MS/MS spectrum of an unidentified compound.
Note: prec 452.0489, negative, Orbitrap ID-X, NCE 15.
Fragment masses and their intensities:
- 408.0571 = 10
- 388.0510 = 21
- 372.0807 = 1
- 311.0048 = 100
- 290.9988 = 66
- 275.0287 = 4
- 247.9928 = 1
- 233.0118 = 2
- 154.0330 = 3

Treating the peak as [M-H]- leaves a neutral of 452.0489 + 1.0073 = 453.0562 Da.
Note: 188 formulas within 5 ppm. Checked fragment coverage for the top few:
C19H17ClFN3O5S +0.1 ppm, 100%
C16H11F3N7O4P -0.1 ppm, 98%
C10H19ClF2N7O5PS -0.2 ppm, 100%
C12H25ClN3O7PS2 +0.4 ppm, 99%
C18H17FN3O6PS +0.5 ppm, 100%
In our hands C19H17ClFN3O5S and C18H17FN3O6PS covered the product ions equally; we went with C19H17ClFN3O5S (+0.1 ppm, RDBE 12).
Main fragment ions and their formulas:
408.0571 C18H16ClFN3O3S-, loss of carbon dioxide (CO2)
388.0510 C18H12ClFN3O4-, loss of CH4OS
290.9988 C13H5ClFN2O3-, loss of C6H11NO2S
154.0330 C7H8NOS-, loss of C12H8ClFN2O4
On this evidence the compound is Flucloxacillin (C19H17ClFN3O5S), SMILES Cc1onc(-c2c(F)cccc2Cl)c1C(=O)NC1C(=O)N2C1SC(C)(C)C2C(=O)O.
